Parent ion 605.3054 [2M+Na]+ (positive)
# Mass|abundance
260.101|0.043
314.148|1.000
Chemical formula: C15H21N3O3. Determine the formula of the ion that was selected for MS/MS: C30H42N6NaO6+. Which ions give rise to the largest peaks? 314.148 C15H21N3NaO3+; 260.101 C11H15N3NaO3+. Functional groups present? amide. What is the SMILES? CC1COCCN(C(=O)c2cnc(OCC3CC3)cn2)C1. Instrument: Bruker timsTOF Pro 2. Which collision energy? stepped 20/40/60 eV. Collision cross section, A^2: 255.5.
